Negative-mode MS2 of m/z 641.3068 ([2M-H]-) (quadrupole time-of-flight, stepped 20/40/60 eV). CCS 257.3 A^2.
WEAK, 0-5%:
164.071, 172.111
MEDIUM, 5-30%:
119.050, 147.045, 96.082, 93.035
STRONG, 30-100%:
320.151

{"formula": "C17H23NO5", "fragments": "320.151 C17H22NO5-; 164.071 C9H10NO2-; 147.045 C9H7O2-; 119.050 C8H7O-; 96.082 C6H10N-; 93.035 C6H5O-", "smiles": "COCC1(C(=O)O)CCN(C(=O)C(C)Oc2ccccc2)CC1"}
